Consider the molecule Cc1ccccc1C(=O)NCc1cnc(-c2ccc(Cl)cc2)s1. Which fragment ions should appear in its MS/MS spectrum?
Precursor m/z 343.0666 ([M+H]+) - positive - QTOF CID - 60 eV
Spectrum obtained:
65.039 | 0.04; 70.995 | 0.11; 91.054 | 1.00 [C7H7+]; 119.050 | 0.28 [C8H7O+]; 138.011 | 0.11; 154.972 | 0.10; 164.027 | 0.05; 174.038 | 0.03 [C10H8NS+]; 195.999 | 0.11 [C9H7ClNS+]; 207.999 | 0.07 [C10H7ClNS+]
Collision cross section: 185.5
